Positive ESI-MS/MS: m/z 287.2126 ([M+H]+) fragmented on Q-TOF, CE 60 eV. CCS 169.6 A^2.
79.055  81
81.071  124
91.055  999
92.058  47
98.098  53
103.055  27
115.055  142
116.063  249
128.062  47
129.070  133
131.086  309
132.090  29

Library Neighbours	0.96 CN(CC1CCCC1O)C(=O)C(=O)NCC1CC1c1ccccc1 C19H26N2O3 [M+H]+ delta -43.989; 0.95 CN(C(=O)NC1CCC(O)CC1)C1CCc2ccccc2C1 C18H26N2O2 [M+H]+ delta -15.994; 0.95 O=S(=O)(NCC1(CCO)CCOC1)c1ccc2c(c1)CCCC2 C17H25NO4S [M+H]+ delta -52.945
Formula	C18H26N2O
Fragments	131.086 C10H11+; 129.070 C10H9+; 116.063 C9H8+; 115.055 C9H7+; 91.055 C7H7+
Smiles	CC(=O)NC1CCC(NCC2CCc3ccccc32)CC1
Name	N-(4-{[(2,3-dihydro-1H-inden-1-yl)methyl]amino}cyclohexyl)acetamide
